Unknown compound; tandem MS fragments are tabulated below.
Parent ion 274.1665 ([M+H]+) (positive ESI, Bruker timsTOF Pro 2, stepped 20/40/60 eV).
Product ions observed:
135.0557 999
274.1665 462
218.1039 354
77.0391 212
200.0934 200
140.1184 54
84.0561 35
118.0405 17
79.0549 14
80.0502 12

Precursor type [M+H]+; M(neutral) = 274.1665 - 1.0073 = 273.1592 Da.
10 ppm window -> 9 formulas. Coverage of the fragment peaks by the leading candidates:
C6H21ClFN9 -0.1 ppm, 71%
C14H19N5O +1.0 ppm, 100%
C12H24N3O2P -5.1 ppm, 46%
C13H23NO5 +5.9 ppm, 35%
The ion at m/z 140.1184 discriminates the candidates: C14H19N5O gives C7H14N3+, while C6H21ClFN9 offers no subformula.
Since C14H19N5O explains more fragment intensity than any rival, it was chosen (+1.0 ppm, RDBE 8).
How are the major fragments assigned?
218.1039 C10H12N5O+, loss of butene (C4H8)
200.0934 C10H10N5+, loss of C4H10O
140.1184 C7H14N3+, loss of C7H6N2O
135.0557 C7H7N2O+, loss of C7H13N3
84.0561 C3H6N3+, loss of C11H14N2O
Structural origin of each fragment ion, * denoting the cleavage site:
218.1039 *n1nccc1NC(=O)c1cc(C2CC2)[nH]n1
140.1184 *Nc1ccnn1CC(C)C
135.0557 *C(=O)c1cc(C2CC2)[nH]n1
84.0561 *Nc1ccnn1*
Record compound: 5-cyclopropyl-N-[1-(2-methylpropyl)-1H-pyrazol-5-yl]-1H-pyrazole-3-carboxamide [C14H19N5O] CC(C)Cn1nccc1NC(=O)c1cc(C2CC2)[nH]n1
